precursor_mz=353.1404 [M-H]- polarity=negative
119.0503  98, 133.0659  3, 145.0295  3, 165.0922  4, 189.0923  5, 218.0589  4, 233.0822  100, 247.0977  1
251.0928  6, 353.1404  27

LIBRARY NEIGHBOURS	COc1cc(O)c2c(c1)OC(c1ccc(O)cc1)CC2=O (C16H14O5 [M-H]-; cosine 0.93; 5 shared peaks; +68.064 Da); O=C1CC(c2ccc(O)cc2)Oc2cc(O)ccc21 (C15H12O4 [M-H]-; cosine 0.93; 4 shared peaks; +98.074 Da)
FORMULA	C21H22O5
FRAGMENTS	233.0822 C13H13O4-, 218.0589 C12H10O4-, 189.0923 C12H13O2-, 165.0922 C10H13O2-, 119.0503 C8H7O-
GROUPS	ketone; phenol; methoxy; benzene ring; prenyl
NAME	Isoxanthohumol(Sophora)
SMILES	c1cc(O)ccc1C1CC(=O)c2c(OC)cc(O)c(CC=C(C)C)c2O1
MAIN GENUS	Humulus
INSTRUMENT	Orbitrap ID-X
COLLISION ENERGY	NCE 30%
